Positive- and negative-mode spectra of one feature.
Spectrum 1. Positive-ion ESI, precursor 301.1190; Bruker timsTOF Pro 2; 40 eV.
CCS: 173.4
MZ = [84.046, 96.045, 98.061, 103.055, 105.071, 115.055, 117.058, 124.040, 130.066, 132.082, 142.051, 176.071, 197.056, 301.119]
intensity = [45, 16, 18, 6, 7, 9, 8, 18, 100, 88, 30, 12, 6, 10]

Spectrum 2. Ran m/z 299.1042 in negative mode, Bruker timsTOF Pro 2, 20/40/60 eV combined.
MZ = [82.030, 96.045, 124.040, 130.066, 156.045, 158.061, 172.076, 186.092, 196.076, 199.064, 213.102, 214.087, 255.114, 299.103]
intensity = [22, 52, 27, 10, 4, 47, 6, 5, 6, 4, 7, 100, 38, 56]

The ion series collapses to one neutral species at 300.1117 from 301.1190 as [M+H]+, 300.1115 from 299.1042 as [M-H]-.
1. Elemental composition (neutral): C16H16N2O4
2. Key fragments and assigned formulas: from the [M+H]+ precursor, 132.082 C9H10N+; 130.066 C9H8N+; 124.040 C6H6NO2+; 98.061 C5H8NO+; 84.046 C4H6NO+
3. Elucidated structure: Cc1nc(C)c(C(=O)N2Cc3ccccc3CC2C(=O)O)o1
